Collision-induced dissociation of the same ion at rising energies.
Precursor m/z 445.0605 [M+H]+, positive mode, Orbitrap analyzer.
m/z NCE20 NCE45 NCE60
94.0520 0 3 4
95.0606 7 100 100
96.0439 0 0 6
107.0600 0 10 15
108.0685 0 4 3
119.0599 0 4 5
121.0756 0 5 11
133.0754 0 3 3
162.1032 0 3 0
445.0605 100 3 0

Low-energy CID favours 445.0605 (C17H16F3N4O3S2+), whereas high-energy CID favours 95.0606 (C5H7N2+).
Which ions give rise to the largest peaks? 121.0756 C7H9N2+; 107.0600 C6H7N2+; 95.0606 C5H7N2+. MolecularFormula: C17H15F3N4O3S2. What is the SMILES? O=S(=O)(c1ccc(-c2cc(C(F)(F)F)on2)s1)N1CCN(c2ccccn2)CC1. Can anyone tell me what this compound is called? 1-(PYRIDIN-2-YL)-4-({5-[5-(TRIFLUOROMETHYL)-1,2-OXAZOL-3-YL]THIOPHEN-2-YL}SULFONYL)PIPERAZINE.
